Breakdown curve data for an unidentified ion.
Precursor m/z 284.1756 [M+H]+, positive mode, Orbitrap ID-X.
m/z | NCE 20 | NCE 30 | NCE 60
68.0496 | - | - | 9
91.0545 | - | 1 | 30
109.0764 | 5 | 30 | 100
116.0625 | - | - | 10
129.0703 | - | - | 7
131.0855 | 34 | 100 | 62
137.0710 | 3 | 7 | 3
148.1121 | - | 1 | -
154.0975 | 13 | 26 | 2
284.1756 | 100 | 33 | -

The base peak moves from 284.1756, C17H22N3O+, at the lowest energy to 109.0764, C6H9N2+, at the highest.
Which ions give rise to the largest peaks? 154.0975 C7H12N3O+; 131.0855 C10H11+; 109.0764 C6H9N2+; 91.0545 C7H7+
Molecular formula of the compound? C17H21N3O
Resolved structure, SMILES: Cc1ccc2c(c1)CCC2NC(=O)Cc1c(C)n[nH]c1C
